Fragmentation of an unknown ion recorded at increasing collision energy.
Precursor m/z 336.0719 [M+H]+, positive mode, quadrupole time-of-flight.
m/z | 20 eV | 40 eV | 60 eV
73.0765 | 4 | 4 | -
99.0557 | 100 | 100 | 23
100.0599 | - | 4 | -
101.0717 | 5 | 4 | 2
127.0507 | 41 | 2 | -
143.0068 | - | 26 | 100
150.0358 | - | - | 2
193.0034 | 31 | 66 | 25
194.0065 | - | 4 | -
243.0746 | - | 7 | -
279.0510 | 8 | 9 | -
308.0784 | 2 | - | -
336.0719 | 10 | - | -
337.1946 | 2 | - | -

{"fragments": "193.0034 C8H5ClF3+; 127.0507 C5H7N2O2+; 99.0557 C4H7N2O+", "formula": "C13H13ClF3N3O2", "smiles": "O=C1CN(C(=O)NC(c2ccc(Cl)cc2)C(F)(F)F)CCN1"}
